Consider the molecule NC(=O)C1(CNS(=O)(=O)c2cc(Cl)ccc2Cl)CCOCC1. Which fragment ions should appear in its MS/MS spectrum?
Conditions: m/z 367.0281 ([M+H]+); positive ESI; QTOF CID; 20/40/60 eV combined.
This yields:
strong (>30%): 82.0657 [C5H8N+] 97.0657 [C6H9O+] 144.9616 291.9964 [C11H12Cl2NO2S+] 322.0069 [C12H14Cl2NO3S+]
medium (5-30%): 172.9672 208.9229 [C6H3Cl2O2S+] 350.0025 [C13H14Cl2NO4S+]
